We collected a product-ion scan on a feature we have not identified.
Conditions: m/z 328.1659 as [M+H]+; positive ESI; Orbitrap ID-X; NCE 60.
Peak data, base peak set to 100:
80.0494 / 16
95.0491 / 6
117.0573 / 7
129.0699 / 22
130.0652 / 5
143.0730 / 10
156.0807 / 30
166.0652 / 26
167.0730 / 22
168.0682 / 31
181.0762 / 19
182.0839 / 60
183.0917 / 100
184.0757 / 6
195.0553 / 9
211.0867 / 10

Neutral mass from [M+H]+: 328.1659 - 1.0073 = 327.1586 Da.
For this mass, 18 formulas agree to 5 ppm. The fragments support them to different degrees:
C9H23FN7O3P +0.7 ppm, 69%
C18H21N3O3 +1.0 ppm, 100%
C11H21N9OS -1.1 ppm, 25%
C16H23F2N3S +1.7 ppm, 24%
C12H22N7O2P +4.2 ppm, 50%
Preferred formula C18H21N3O3 -- +1.0 ppm, RDBE 10, strongest fragment support.
My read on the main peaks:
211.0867 C13H11N2O+, loss of C5H11NO2
195.0553 C12H7N2O+, loss of C6H15NO2
183.0917 C12H11N2+, loss of C6H11NO3
182.0839 C12H10N2+, loss of C6H12NO3
181.0762 C12H9N2+, loss of C6H13NO3
168.0682 C11H8N2+, loss of C7H14NO3
167.0730 C12H9N+, loss of C6H13N2O3
166.0652 C12H8N+, loss of C6H14N2O3
80.0494 C5H6N+, loss of C13H16N2O3
Portions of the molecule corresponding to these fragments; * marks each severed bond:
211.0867 *C(=O)c1cnn(-c2ccccc2)c1C1CC1
183.0917 *c1cnn(-c2ccccc2)c1C1CC1
182.0839 *c1cnn(-c2ccccc2)c1C1CC1
181.0762 *c1cnn(-c2ccccc2)c1C1CC1
Correct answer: n1(-c2ccccc2)ncc(C(=O)NCC2COCCO2)c1C1CC1 with formula C18H21N3O3
